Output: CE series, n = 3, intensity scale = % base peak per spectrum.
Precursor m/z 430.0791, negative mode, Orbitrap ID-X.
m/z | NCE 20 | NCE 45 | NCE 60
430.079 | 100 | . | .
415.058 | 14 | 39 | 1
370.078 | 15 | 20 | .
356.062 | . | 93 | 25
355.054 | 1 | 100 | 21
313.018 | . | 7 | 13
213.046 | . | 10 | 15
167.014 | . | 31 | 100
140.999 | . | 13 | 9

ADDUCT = [M-H]-
FRAGMENTS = 415.058 C20H15ClFN3O2S-; 370.078 C19H17ClN3OS-; 356.062 C18H12ClFN3O2-
FORMULA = C21H19ClFN3O2S
SMILES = COc1ccc(Nc2c(C(=O)N3CCSCC3)cnc3ccc(F)cc23)cc1Cl
